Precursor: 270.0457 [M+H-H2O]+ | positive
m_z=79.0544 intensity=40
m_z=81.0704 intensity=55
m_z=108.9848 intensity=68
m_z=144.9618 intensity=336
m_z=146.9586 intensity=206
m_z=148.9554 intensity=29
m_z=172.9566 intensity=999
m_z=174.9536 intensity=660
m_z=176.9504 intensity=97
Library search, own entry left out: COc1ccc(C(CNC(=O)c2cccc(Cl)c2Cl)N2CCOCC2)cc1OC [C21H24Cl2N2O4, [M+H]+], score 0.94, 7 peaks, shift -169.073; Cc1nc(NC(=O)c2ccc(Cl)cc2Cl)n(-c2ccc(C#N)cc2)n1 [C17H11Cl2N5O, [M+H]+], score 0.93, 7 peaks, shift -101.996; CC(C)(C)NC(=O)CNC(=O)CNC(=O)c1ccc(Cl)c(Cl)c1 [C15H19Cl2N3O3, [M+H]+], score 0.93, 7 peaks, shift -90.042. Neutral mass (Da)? 287.0480. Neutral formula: C13H15Cl2NO2. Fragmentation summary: 172.9566 C7H3Cl2O+; 144.9618 C6H3Cl2+; 108.9848 C6H2Cl+; 81.0704 C6H9+; 79.0544 C6H7+. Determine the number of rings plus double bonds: 6. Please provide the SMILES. CC(O)(CNC(=O)c1c(Cl)cccc1Cl)C1CC1. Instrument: Bruker timsTOF Pro 2. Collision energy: 40 eV. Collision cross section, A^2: 152.2.
